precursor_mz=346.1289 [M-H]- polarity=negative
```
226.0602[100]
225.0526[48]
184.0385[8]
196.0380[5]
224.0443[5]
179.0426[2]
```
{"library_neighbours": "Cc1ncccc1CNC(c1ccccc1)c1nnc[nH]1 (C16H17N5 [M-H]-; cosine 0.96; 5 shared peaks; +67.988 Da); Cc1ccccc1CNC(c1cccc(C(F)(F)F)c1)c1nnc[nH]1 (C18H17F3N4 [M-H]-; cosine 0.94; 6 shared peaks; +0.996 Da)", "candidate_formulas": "C17H16F3N5 (+1.1 ppm), C11H18F5N5O2 (-5.4 ppm), C11H19ClFN9O (-6.7 ppm), C15H26Cl2F3N (-9.4 ppm); 67 CHNOPSFCl formulas within 10 ppm", "formula": "C17H16F3N5", "fragments": "226.0602 C10H7F3N3-; 224.0443 C10H5F3N3-; 184.0385 C9H5F3N-", "name": "[(2-methylpyridin-3-yl)methyl][(4H-1,2,4-triazol-3-yl)[3-(trifluoromethyl)phenyl]methyl]amine", "smiles": "Cc1ncccc1CNC(c1cccc(C(F)(F)F)c1)c1nnc[nH]1", "instrument": "Bruker timsTOF Pro 2", "collision_energy": "40 eV", "ccs": "180.9"}
